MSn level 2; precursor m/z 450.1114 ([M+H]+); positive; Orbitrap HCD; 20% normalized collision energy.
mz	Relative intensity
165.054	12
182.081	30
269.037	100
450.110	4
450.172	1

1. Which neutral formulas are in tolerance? C15H29ClNO8PS (+0.3 ppm), C12H19ClF3N7O6 (+0.8 ppm), C23H19N3O5S (-0.9 ppm), C12H20F4N7O3PS (+4.3 ppm), C15H17F6N3O6 (+4.4 ppm); 148 CHNOPSFCl formulas within 5 ppm
2. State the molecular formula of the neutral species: C23H19N3O5S
3. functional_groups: amide; phenol; methoxy; aniline nitrogen; benzene ring
4. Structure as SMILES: COc1cccc(OC)c1C(=O)NC(=S)Nc1ccc(-c2nc3ccccc3o2)c(O)c1
